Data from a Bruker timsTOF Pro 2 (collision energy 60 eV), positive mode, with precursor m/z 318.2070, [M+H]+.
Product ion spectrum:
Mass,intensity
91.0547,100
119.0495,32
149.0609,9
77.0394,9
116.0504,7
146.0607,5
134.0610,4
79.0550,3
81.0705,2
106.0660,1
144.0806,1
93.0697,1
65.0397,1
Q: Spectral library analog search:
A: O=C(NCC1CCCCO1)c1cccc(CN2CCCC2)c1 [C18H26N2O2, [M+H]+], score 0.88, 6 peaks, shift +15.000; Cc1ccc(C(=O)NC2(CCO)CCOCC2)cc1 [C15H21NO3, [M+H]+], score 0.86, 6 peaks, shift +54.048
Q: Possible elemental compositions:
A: C12H27N7OS (-0.2 ppm), C19H27NO3 (+2.0 ppm), C13H28N5O2P (+5.2 ppm), C17H24FN5 (-5.8 ppm), C14H25F2N5O (-9.4 ppm); 13 CHNOPSFCl formulas within 10 ppm
Q: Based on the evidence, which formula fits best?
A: C19H27NO3
Q: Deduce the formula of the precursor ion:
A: C19H28NO3+
Q: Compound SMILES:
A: COCc1ccccc1C(=O)N1CCCC1C1CCCCC1O
